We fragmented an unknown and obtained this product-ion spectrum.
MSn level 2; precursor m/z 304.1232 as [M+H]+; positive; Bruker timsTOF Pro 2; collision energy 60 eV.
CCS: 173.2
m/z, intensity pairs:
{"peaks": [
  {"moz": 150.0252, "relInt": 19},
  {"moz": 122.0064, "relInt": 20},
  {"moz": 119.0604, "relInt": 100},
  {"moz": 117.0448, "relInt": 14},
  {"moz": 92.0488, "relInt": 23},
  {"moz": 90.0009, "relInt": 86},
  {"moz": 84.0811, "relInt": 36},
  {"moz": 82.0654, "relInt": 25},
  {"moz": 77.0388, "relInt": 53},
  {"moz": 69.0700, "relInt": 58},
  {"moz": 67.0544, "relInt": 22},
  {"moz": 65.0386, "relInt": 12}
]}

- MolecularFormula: C14H17N5OS
- SMILES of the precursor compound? O=C(CSc1nnnn1-c1ccccc1)NC1CCCC1
